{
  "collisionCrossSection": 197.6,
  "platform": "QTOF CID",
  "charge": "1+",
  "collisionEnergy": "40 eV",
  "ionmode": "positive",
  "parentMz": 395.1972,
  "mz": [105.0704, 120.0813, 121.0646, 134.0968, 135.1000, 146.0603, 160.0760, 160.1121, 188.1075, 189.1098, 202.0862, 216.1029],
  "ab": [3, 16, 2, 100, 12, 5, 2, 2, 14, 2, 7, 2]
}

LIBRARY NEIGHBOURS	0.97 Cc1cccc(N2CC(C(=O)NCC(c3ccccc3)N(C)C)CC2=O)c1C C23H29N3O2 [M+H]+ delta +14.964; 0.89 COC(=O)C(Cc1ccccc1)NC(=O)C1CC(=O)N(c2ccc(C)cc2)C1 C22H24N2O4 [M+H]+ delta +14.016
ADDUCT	[M+H]+
NEUTRAL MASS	394.1893
CANDIDATE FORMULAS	C23H26N2O4 (+1.7 ppm), C16H31FN4O2S2 (+6.8 ppm), C19H28FN4O2P (-8.8 ppm); 90 CHNOPSFCl formulas within 10 ppm
FORMULA	C23H26N2O4
FRAGMENTS	202.0862 C12H12NO2+, 188.1075 C12H14NO+, 146.0603 C9H8NO+, 134.0968 C9H12N+, 120.0813 C8H10N+, 105.0704 C8H9+
DIAGNOSTIC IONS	120.0813 = phenylalanine immonium
NAME	methyl 2-{[1-(2,3-dimethylphenyl)-5-oxopyrrolidin-3-yl]formamido}-3-phenylpropanoate
SMILES	O=C(NC(Cc1ccccc1)C(=O)OC)C1CC(=O)N(c2cccc(C)c2C)C1
